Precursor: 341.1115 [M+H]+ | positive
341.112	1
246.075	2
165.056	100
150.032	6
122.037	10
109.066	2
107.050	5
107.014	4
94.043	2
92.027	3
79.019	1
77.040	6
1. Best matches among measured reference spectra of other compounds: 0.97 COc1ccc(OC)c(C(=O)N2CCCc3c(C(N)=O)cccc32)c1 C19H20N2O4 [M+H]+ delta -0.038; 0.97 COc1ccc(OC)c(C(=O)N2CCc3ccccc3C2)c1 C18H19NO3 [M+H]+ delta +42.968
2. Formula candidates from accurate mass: C10H21Cl2F3N4O (-0.7 ppm), C16H15F3N2O3 (+2.2 ppm), C9H18FN6O5P (-5.3 ppm), C24H14F2 (-6.3 ppm); 89 CHNOPSFCl formulas within 10 ppm
3. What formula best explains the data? C16H15F3N2O3
4. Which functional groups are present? amide; methoxy; benzene ring; pyridine; trifluoromethyl
5. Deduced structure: COc1ccc(OC)c(C(=O)N(CC(F)(F)F)c2ccccn2)c1
6. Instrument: Bruker timsTOF Pro 2
7. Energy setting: stepped 20/40/60 eV
8. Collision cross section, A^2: 170.0
